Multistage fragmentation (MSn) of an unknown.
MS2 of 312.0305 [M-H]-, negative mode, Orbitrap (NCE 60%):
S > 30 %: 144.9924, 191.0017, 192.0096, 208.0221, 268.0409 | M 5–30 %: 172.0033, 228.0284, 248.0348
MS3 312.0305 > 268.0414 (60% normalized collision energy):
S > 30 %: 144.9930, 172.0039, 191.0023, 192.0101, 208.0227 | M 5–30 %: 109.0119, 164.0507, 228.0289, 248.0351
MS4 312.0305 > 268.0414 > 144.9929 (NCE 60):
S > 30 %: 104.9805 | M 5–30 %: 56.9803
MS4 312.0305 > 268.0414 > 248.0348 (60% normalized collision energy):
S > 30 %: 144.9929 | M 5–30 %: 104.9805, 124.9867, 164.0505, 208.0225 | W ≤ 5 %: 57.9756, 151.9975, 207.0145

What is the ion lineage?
C14H9F3NO2S- -(CO2)-> C13H9F3NS- -(FH)-> C13H8F2NS-
formula: C14H10F3NO2S
smiles: Nc1cc(C(F)(F)F)ccc1Sc1ccccc1C(=O)O
